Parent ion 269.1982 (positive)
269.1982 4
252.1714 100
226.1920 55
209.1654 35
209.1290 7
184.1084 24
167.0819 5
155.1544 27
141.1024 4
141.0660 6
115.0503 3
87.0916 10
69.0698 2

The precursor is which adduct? [M+H]+. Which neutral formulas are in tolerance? C10H25FN4O3 (-0.5 ppm), C13H24N4O2 (+3.7 ppm). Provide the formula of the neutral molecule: C13H24N4O2. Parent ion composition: C13H25N4O2+. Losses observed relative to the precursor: H3N (ammonia) to 252.1714, CHNO (isocyanic acid) to 226.1920. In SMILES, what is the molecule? NC(=O)NCCC(=O)N1CCN(C2CCCC2)CC1. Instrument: Orbitrap ID-X. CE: NCE 30%.
